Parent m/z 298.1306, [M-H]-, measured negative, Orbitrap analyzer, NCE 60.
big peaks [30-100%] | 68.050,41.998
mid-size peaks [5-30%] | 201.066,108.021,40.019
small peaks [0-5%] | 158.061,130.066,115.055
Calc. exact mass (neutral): 299.1382
Give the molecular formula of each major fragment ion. 201.066 C11H9N2O2-; 158.061 C10H8NO-; 115.055 C9H7-; 41.998 CNO-; 40.019 C2H2N-
Notable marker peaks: 41.998 = cyanate
Formula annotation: C15H17N5O2
Degrees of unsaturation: 10
Q: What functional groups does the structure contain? amide; benzene ring
Connectivity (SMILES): CCn1nncc1C(=O)N1Cc2ccccc2CC1C(N)=O
